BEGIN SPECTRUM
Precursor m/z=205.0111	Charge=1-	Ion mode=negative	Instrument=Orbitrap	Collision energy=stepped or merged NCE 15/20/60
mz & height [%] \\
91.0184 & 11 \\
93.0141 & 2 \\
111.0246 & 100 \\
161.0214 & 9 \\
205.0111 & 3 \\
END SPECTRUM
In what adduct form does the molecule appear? [M-H]-
Mass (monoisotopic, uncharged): 206.0191
Parent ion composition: C8H4F3O3-
Q: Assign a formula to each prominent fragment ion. 161.0214 C7H4F3O-; 111.0246 C6H4FO-; 91.0184 C6H3O-
Interpret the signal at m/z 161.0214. C7H4F3O-
Neutral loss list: CO2 (carbon dioxide) to 161.0214
Formula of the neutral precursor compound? C8H5F3O3
RDBE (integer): 5
Which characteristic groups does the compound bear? carboxylic acid, benzene ring, aryl fluoride
Give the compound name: 2-(difluoromethoxy)-4-fluorobenzoic acid
What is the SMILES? O=C(O)c1ccc(F)cc1OC(F)F
